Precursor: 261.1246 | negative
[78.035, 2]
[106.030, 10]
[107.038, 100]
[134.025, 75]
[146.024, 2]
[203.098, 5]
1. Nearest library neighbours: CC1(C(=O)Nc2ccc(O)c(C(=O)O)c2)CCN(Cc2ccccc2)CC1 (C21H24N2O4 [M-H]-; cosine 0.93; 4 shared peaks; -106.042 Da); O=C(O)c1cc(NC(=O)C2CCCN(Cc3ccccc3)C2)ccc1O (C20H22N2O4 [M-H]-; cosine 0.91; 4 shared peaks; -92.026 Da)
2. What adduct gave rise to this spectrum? [M-H]-
3. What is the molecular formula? C14H18N2O3
4. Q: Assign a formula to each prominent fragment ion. 134.025 C7H4NO2-, 107.038 C6H5NO-, 106.030 C6H4NO-
5. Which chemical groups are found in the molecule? amide, benzene ring
6. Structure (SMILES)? c1cc(NC(=O)C2CC2(C)C)ccc1OCC(N)=O
7. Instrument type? Bruker timsTOF Pro 2
8. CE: 40 eV
9. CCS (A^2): 170.6
